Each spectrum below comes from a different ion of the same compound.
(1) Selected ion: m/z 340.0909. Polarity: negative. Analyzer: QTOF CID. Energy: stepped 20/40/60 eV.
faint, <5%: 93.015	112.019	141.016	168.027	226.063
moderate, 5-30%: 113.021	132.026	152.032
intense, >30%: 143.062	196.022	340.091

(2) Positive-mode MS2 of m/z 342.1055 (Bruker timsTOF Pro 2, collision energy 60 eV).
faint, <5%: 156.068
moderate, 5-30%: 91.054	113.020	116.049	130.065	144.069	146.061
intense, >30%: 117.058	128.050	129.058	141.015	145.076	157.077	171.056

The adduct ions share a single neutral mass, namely 341.0982 from 340.0909 as [M-H]-; 341.0982 from 342.1055 as [M+H]+.
Question: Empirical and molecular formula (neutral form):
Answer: C18H13F2N3O2
Question: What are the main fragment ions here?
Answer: from the [M+H]+ precursor, 157.077 C10H9N2+, 145.076 C9H9N2+, 141.015 C7H3F2O+, 129.058 C9H7N+, 128.050 C9H6N+
Question: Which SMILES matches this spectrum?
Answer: O=C(CNC(=O)c1ccc(F)c(F)c1)Nc1ccc2ncccc2c1
